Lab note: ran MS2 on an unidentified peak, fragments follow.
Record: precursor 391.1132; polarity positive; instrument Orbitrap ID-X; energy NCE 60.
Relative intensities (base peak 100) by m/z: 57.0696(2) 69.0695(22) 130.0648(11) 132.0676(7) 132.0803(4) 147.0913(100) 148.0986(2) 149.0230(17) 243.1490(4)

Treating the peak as [M+H]+ leaves a neutral of 391.1132 - 1.0073 = 390.1059 Da.
Elemental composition C19H22N2O3S2 (-3.2 ppm, RDBE 10), picked from 84 formulas within 5 ppm.
Which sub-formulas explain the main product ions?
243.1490 C15H19N2O+, loss of C4H4O2S2
147.0913 C9H11N2+, loss of C10H12O3S2
132.0803 C9H10N+, loss of C10H13NO3S2
130.0648 C9H8N+, loss of C10H15NO3S2
69.0695 C5H9+, loss of C14H14N2O3S2
Fragment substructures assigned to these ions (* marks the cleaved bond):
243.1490 *N1CCCc2cc(NC(=O)C3CCCC3)ccc21
147.0913 *Nc1ccc2c(c1)CCCN2*
132.0803 *c1ccc2c(c1)CCCN2*
130.0648 *c1ccc2c(c1)CCCN2*
Assigned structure O=C(Nc1ccc2c(c1)CCCN2S(=O)(=O)c1cccs1)C1CCCC1; molecular formula C19H22N2O3S2.
